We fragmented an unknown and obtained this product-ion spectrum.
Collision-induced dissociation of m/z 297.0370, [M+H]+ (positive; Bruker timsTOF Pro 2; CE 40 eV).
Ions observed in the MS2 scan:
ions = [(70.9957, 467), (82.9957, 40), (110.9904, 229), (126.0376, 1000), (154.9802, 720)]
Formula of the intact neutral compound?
C12H12N2O3S2
SMILES:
CCc1nc(CNC(=O)c2ccc(C(=O)O)s2)cs1
What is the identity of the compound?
5-{[(2-ethyl-1,3-thiazol-4-yl)methyl]carbamoyl}thiophene-2-carboxylic acid
